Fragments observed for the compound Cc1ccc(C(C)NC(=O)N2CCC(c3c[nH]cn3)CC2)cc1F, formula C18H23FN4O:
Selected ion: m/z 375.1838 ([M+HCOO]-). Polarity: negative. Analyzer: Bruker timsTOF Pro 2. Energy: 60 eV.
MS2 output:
Abundant (above 30% of base peak): 150.1033 [C8H12N3-]
Less abundant (5-30%): 93.0449 [C5H5N2-] / 148.0877 [C8H10N3-]
Low abundance (below 5%): 106.0537 [C6H6N2-] / 121.0779
